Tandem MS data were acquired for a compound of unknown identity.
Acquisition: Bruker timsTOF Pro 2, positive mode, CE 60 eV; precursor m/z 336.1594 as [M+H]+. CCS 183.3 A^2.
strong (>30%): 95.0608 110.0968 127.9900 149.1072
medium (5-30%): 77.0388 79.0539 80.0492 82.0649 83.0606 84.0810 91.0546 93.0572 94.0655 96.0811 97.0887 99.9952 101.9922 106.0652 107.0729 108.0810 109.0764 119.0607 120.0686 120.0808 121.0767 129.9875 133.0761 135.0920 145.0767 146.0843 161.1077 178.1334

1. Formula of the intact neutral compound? C16H22ClN5O
2. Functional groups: amide; tertiary amine; piperidine; pyrazole; aryl chloride
3. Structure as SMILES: CN1CCCC(CNC(=O)c2cc(Cl)c[nH]2)C1c1ccnn1C
